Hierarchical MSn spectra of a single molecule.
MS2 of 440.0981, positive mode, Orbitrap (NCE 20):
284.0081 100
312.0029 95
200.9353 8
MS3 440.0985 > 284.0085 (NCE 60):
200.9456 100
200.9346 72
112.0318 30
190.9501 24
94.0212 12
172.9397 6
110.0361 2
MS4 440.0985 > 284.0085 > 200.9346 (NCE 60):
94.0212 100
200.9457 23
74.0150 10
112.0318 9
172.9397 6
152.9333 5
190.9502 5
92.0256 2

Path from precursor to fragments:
C19H24BrFN3O3+ -(C7H12N2O2)-> C12H12BrFNO+ -(C5H9N)-> C7H3BrFO+
Question: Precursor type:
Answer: [M+H]+
Question: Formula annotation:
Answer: C19H23BrFN3O3
Question: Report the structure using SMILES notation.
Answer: O=C(c1ccc(Br)c(F)c1)N1CCCCC1C(=O)NC1C(=O)NCCC1C
